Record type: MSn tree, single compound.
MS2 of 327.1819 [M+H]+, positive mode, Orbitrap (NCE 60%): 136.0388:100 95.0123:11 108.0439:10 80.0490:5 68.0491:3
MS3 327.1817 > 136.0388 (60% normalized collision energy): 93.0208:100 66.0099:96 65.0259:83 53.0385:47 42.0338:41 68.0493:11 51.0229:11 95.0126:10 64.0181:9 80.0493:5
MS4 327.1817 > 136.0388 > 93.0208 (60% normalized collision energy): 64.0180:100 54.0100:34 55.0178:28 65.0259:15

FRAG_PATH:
C18H23N4O2+ -(C11H17N3)-> C7H6NO2+ -(C2H3O)-> C5H3NO+
{"formula": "C18H22N4O2", "smiles": "COc1ncccc1C(=O)N1C2CCC1CC(n1cc(C)cn1)C2"}
